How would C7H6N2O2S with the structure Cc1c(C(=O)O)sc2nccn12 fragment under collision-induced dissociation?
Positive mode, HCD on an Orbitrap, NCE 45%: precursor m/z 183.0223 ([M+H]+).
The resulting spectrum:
m/z = 69.044, intensity = 4 | m/z = 70.995, intensity = 4 | m/z = 71.990, intensity = 10 | m/z = 81.044, intensity = 2 | m/z = 93.044, intensity = 7 | m/z = 95.060, intensity = 10 | m/z = 98.006, intensity = 3 | m/z = 99.001, intensity = 20 | m/z = 100.009, intensity = 20 | m/z = 106.052, intensity = 13 | m/z = 111.001, intensity = 2 | m/z = 112.021, intensity = 7 | m/z = 137.017, intensity = 19, ann = C6H5N2S+ | m/z = 139.032, intensity = 100, ann = C6H7N2S+ | m/z = 183.022, intensity = 35, ann = C7H7N2O2S+
